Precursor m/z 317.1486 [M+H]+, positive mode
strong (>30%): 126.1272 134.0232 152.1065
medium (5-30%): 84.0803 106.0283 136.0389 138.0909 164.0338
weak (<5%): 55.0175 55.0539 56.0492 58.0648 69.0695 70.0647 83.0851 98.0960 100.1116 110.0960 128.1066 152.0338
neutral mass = 316.1423
candidate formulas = C12H20F4N2O3 (+1.0 ppm), C16H23F2O2P (+3.0 ppm), C17H20N2O4 (-3.1 ppm); 21 CHNOPSFCl formulas within 5 ppm
formula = C17H20N2O4
fragments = 152.1065 C9H14NO+, 134.0232 C7H4NO2+, 126.1272 C8H16N+
diagnostic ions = 84.0803 = tetrahydropyridinium (piperidine type)
smiles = CC1CCN(C2CC(=O)N(c3ccc4c(c3)OCO4)C2=O)CC1
instrument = Orbitrap ID-X
collision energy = 60% (normalized)
